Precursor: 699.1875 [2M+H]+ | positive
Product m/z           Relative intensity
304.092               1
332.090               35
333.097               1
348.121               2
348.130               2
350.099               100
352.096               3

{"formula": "C13H17F2N3O4S", "precursor_ion": "C26H35F4N6O8S2+", "instrument": "Bruker timsTOF Pro 2", "collision_energy": "20 eV", "ccs": "246.1"}
